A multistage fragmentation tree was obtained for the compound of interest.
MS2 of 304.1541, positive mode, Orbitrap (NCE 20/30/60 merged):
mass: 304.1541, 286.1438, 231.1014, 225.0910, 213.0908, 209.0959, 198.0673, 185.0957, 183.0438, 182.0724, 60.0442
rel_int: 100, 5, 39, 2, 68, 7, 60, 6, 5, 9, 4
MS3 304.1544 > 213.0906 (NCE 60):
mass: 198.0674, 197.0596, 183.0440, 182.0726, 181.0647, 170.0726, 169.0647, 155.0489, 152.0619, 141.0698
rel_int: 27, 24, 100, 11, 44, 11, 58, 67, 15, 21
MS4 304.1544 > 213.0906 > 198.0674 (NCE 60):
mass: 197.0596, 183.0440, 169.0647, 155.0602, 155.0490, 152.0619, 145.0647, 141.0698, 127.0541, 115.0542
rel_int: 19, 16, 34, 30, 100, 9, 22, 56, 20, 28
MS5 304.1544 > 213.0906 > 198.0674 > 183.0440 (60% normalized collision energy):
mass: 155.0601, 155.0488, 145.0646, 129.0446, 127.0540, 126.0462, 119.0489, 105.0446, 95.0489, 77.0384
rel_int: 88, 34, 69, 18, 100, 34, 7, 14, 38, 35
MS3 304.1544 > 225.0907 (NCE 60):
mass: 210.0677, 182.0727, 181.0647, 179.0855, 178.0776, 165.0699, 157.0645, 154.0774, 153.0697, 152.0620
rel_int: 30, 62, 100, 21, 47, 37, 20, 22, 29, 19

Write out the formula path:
C17H22NO4+ -(C3H9NO2)-> C14H13O2+ -(CH3)-> C13H10O2+ -(CH3)-> C12H7O2+
C17H22NO4+ -(C2H9NO2)-> C15H13O2+
Question: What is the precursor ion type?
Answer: [M+H]+
Question: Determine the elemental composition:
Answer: C17H21NO4
Question: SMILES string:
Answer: COc1ccc2c3c1OC1CC(O)C=CC31CC[N+](C)([O-])C2
Question: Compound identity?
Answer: Galanthamine N-Oxide
